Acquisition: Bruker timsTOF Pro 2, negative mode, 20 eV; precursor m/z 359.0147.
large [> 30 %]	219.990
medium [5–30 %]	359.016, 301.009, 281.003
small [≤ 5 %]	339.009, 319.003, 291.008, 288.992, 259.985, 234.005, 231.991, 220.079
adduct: [M-H]-
formula: C14H11F3N2O2S2
smiles: Cc1nc2c(cc(OCC(=O)NCC(F)(F)F)c3ccsc32)s1
